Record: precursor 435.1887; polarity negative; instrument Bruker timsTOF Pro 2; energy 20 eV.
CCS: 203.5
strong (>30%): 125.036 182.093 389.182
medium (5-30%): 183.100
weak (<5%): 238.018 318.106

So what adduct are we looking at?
[M+HCOO]-
Based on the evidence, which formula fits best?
C19H26N4O5
Contained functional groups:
methoxy; urea; benzene ring; morpholine
What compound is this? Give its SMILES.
COc1ccc(OC)c(CCNC(=O)N2CC(C)OC(c3nc(C)no3)C2)c1
